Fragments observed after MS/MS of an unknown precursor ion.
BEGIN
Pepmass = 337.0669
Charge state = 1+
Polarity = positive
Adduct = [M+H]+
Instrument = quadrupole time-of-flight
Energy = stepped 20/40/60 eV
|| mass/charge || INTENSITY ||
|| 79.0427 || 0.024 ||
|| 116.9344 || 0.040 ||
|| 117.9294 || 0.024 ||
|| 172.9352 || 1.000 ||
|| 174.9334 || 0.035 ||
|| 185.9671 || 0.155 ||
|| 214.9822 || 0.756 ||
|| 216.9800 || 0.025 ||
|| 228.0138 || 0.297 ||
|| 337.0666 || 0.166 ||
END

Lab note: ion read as [M+H]+, so M = 337.0669 - 1.0073 = 336.0596 Da.
The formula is C14H17BrN4O (+3.1 ppm, RDBE 8).
Taking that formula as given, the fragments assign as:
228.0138 C8H11BrN3+, loss of C6H7NO
214.9822 C7H8BrN2O+, loss of C7H10N2
185.9671 C5H5BrN3+, loss of C9H13NO
172.9352 C4H2BrN2O+, loss of C10H16N2
Q: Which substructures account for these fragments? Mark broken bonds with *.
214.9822 *C(=O)c1nn(C(C)C)cc1Br
172.9352 *C(=O)c1nn(*)cc1Br
This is 4-bromo-N-methyl-N-(3-methylpyridin-2-yl)-1-(propan-2-yl)-1H-pyrazole-3-carboxamide (C14H17BrN4O): Cc1cccnc1N(C)C(=O)c1nn(C(C)C)cc1Br
